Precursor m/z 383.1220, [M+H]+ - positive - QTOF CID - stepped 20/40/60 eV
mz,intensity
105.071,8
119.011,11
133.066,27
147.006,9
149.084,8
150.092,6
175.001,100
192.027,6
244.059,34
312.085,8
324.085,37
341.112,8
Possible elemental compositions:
C12H23Cl2F3N4O2 (-0.8 ppm), C18H17F3N2O4 (+1.8 ppm), C13H18ClF3N6O2 (+4.0 ppm), C10H18F4N4O7 (+9.3 ppm); 151 CHNOPSFCl formulas within 10 ppm
State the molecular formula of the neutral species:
C18H17F3N2O4
What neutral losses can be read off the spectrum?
C2H2O (ketene) to 341.112
Structural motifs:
amide, phenol, benzene ring, pyrrolidine, furan, aryl fluoride
Structure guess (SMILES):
CC(=O)NCc1ccc(C2CCCN2C(=O)c2cc(F)c(F)c(O)c2F)o1
